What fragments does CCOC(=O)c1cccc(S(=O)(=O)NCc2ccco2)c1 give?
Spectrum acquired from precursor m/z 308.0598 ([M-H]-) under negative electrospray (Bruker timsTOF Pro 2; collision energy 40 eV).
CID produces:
63.963[8.2] "O2S-"
64.971[23.7] "HO2S-"
67.018[6.8] "C4H3O-"
94.995[3.6] "C5H3S-"
120.022[19.7] "C7H4O2-"
135.032[12.1]
149.061[100.0] "C9H9O2-"
156.012[5.7] "C6H6NO2S-"
160.008[79.4] "C5H6NO3S-"
164.070[8.4]
213.023[21.5] "C9H9O4S-"
228.034[31.0] "C9H10NO4S-"
CCS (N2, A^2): 173.1
